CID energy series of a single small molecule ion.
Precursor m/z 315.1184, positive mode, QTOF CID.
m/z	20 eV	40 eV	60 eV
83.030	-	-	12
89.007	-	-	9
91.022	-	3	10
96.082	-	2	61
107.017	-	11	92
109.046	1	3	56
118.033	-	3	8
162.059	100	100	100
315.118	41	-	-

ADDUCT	[M+H]+
FRAGMENTS	162.059 C6H12NO2S+; 109.046 C7H6F+; 107.017 C3H7O2S+; 96.082 C6H10N+
FORMULA	C14H19FN2O3S
SMILES	O=C(CN1CCCS(=O)(=O)CC1)NCc1ccccc1F
